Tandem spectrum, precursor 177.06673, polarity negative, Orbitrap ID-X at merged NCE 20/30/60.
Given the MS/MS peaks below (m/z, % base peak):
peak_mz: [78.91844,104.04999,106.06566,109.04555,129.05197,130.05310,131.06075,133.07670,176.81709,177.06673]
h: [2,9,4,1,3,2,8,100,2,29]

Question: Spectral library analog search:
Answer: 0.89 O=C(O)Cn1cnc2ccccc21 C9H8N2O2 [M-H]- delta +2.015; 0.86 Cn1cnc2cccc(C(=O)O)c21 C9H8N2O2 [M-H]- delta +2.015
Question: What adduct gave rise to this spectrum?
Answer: [M-H]-
Question: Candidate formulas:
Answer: C9H10N2O2 (-1.2 ppm), C4H11ClN6 (+3.6 ppm)
Question: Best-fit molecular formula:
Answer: C9H10N2O2
Question: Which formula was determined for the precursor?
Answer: C9H9N2O2-
Question: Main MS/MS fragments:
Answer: 133.07670 C8H9N2-; 131.06075 C8H7N2-; 106.06566 C7H8N-; 104.04999 C7H6N-
Question: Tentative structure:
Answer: Nc1ncc2c(c1C(=O)O)CCC2
